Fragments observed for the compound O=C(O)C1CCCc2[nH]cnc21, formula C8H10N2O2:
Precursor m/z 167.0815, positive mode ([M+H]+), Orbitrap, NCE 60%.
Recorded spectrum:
mz: 121.0757,94.0648,67.0539,104.0491,95.0488,77.0383,119.0601,80.0491,81.0444,105.0444,93.0570,53.0384,65.0383
Int.: 100.0,88.0,46.7,37.6,22.3,12.7,12.7,9.1,4.4,4.1,3.6,3.4,3.4
ann: C7H9N2+,C6H8N+,C5H7+,C7H6N+,-,-,C7H7N2+,C5H6N+,C4H5N2+,C6H5N2+,C6H7N+,C4H5+,C5H5+
